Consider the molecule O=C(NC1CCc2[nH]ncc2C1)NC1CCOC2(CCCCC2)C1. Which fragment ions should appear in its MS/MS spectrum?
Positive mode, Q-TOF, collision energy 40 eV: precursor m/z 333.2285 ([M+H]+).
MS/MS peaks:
|| Product m/z || I ||
|| 74.0602 || 0.198 ||
|| 79.0543 || 0.124 ||
|| 81.0703 || 0.082 ||
|| 93.0702 || 0.288 ||
|| 107.0857 || 0.219 ||
|| 109.1017 || 0.157 ||
|| 121.0765 || 1.000 ||
|| 135.1174 || 0.313 ||
|| 138.1028 || 0.073 ||
|| 153.1279 || 0.073 ||
|| 164.0822 || 0.581 ||
|| 181.1089 || 0.296 ||
